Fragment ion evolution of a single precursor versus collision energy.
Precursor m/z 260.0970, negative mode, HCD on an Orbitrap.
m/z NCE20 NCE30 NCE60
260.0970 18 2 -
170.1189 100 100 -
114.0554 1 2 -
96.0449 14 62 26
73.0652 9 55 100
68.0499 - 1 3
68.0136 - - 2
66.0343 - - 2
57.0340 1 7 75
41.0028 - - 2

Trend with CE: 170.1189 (C9H16NO2-) dominant early, 73.0652 (C4H9O-) dominant late.
Which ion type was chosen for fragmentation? [M-H]-
Elemental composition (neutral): C11H19NO4S
Q: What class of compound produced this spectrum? Carboxylic acids and derivatives
SMILES: CC(C)(C)OC(=O)N1CSC(C)(C)C1C(=O)O
